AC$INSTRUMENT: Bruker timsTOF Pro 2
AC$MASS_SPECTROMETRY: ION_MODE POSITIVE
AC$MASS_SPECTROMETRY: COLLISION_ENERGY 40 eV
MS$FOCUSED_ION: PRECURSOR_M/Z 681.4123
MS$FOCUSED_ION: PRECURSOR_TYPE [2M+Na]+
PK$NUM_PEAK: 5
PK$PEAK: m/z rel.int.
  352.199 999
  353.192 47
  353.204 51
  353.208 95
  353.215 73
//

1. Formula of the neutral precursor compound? C19H27N3O2
2. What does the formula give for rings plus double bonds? 8
